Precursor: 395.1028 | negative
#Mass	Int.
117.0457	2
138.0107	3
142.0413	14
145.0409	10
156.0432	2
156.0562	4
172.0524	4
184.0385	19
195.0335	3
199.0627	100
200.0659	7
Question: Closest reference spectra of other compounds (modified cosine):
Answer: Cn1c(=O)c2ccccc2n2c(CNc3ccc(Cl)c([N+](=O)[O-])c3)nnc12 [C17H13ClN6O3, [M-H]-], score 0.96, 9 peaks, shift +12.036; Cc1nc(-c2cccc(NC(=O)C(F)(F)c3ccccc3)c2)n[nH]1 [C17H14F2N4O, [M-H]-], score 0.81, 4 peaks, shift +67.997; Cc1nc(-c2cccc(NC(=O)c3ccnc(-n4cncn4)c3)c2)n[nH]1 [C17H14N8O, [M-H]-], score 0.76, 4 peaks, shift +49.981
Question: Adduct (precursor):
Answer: [M-H]-
Question: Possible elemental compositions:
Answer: C19H17ClN6O2 (-0.2 ppm), C22H18F2N2OS (-1.8 ppm), C23H19F2O2P (+2.5 ppm); 190 CHNOPSFCl formulas within 10 ppm
Question: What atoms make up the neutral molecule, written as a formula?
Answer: C19H17ClN6O2
Question: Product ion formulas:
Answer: 199.0627 C10H7N4O-; 195.0335 C9H8ClN2O-; 145.0409 C8H5N2O-; 138.0107 C7H5ClN-
Question: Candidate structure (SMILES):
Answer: CNC(=O)c1ccc(NCc2nnc3n(C)c(=O)c4ccccc4n23)cc1Cl
Question: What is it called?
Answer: 2-chloro-N-methyl-4-[({4-methyl-5-oxo-4H,5H-[1,2,4]triazolo[4,3-a]quinazolin-1-yl}methyl)amino]benzamide
Question: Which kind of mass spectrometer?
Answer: Bruker timsTOF Pro 2
Question: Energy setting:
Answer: 40 eV
Question: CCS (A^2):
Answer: 195.9
